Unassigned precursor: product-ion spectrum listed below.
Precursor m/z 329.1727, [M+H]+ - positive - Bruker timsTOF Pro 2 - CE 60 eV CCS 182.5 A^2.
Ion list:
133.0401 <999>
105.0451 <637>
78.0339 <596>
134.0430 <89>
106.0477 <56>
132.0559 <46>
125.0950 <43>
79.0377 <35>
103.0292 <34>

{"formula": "C16H20N6O2", "smiles": "CCCc1n[nH]c(C2CN(C(=O)c3cc(C#N)cn3C)CCO2)n1"}
